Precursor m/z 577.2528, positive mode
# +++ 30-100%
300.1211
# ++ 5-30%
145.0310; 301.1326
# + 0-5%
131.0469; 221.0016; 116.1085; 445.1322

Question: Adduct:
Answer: [2M+Na]+
Question: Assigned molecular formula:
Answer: C15H19NO4
Question: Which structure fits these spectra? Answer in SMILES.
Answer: CN(CC(C)(CO)CO)C(=O)c1coc2ccccc12
Question: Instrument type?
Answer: Bruker timsTOF Pro 2
Question: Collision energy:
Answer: 60 eV
Question: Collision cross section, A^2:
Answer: 230.2
